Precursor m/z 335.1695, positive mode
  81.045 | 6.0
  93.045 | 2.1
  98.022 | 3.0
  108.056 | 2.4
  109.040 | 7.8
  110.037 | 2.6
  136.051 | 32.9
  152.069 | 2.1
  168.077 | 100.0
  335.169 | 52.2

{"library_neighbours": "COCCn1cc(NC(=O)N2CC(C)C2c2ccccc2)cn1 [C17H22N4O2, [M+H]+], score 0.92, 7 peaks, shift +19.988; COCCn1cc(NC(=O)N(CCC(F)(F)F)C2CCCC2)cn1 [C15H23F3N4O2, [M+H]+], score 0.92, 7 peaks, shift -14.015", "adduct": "[M+H]+", "formula": "C14H21F3N4O2", "fragments": "168.077 C7H10N3O2+, 136.051 C6H6N3O+, 109.040 C5H5N2O+", "smiles": "COCCn1cc(NC(=O)N2CCC(C)CC2C(F)(F)F)cn1", "name": "rac-(2R,4S)-N-[1-(2-methoxyethyl)-1H-pyrazol-4-yl]-4-methyl-2-(trifluoromethyl)piperidine-1-carboxamide", "instrument": "Bruker timsTOF Pro 2", "collision_energy": "stepped 20/40/60 eV", "ccs": "179.7"}
